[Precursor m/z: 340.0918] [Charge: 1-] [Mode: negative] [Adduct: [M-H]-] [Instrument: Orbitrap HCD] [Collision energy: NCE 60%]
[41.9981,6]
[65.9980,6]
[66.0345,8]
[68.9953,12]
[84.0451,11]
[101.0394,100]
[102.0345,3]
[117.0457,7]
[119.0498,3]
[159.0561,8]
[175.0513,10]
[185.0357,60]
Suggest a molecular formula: C15H14F3N3O3
Give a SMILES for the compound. O=C(Cc1n[nH]c(=O)c2ccccc12)N1CCOC(C(F)(F)F)C1
